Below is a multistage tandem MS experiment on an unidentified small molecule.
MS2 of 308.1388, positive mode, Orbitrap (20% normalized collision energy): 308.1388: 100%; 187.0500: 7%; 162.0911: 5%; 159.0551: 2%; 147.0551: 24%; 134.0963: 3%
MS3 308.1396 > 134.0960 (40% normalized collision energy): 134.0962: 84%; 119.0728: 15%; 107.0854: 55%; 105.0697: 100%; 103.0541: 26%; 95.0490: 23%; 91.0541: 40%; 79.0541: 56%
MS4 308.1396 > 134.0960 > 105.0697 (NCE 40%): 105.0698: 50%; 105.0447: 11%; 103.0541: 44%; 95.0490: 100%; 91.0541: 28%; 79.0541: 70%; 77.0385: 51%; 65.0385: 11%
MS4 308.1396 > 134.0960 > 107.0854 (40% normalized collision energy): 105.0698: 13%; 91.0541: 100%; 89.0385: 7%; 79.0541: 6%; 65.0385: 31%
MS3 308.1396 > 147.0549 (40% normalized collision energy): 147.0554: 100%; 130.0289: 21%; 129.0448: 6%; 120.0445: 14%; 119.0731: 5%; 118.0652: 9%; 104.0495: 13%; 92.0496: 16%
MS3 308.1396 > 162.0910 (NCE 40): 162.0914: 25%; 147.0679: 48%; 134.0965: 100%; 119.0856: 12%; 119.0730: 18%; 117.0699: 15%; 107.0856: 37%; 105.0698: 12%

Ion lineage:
C18H18N3O2+ -(C9H6N2O2)-> C9H12N+ -(CH3N)-> C8H9+
C18H18N3O2+ -(C9H6N2O2)-> C9H12N+ -(CHN)-> C8H11+
C18H18N3O2+ -(C10H11NO)-> C8H7N2O+
C18H18N3O2+ -(C8H6N2O)-> C10H12NO+
Name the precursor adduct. [M+H]+. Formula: C18H17N3O2. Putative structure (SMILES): Cc1ccc(C)c(NC(=O)Cn2cnc3ccccc3c2=O)c1. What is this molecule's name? N-(2,5-dimethylphenyl)-2-(4-oxo-3(4H)-quinazolinyl)acetamide.
